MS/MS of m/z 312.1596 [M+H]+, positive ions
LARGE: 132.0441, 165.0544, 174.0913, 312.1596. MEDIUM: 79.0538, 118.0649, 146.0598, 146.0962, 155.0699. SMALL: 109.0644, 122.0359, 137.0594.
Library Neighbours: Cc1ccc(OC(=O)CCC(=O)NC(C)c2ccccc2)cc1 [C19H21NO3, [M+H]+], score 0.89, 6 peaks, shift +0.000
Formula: C19H21NO3
Smiles: COc1ccc(C(=O)N2CCCCc3ccccc32)cc1OC
Name: 1-(3,4-dimethoxybenzoyl)-2,3,4,5-tetrahydro-1H-1-benzazepine
Instrument: Orbitrap ID-X
Collision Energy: NCE 20/30/60 merged
